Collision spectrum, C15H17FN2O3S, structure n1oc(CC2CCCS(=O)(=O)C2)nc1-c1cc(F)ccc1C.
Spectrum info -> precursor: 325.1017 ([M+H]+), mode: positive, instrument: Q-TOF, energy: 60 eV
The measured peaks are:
<mzs>77.039 79.055 81.070 83.086 97.011 107.029 109.045 124.056 134.041 147.048 151.068</mzs>
<intensities>19 63 100 6 8 5 4 10 23 23 5</intensities>
<annotation>"" "" "C6H9+" "C6H11+" "C5H5S+" "C7H4F+" "C7H6F+" "" "" "C6H11O2S+" "C8H8FN2+"</annotation>
